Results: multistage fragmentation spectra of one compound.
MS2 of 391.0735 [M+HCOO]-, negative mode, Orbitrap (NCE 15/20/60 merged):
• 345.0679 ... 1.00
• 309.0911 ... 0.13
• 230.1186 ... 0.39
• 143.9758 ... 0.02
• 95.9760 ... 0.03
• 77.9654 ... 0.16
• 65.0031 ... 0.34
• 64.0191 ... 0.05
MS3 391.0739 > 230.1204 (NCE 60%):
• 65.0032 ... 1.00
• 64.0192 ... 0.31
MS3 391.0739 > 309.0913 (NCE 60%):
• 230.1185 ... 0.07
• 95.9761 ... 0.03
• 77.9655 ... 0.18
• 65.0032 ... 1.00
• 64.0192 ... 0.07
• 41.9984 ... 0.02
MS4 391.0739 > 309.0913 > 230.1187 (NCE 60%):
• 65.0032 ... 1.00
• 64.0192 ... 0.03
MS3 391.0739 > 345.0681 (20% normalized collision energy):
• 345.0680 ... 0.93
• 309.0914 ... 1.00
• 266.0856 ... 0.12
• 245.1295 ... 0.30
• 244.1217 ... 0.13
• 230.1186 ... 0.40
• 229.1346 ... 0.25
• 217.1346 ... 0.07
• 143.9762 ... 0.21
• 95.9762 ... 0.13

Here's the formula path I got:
C15H20ClN2O6S- -(CH3ClO2)-> C14H17N2O4S- -(HNO2S)-> C14H16NO2-
C15H20ClN2O6S- -(CH2O2)-> C14H18ClN2O4S-
Molecular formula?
C14H19ClN2O4S
Can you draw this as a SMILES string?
CC(NC(=O)c1cc(S(N)(=O)=O)c(Cl)o1)C1CC2CCC1C2
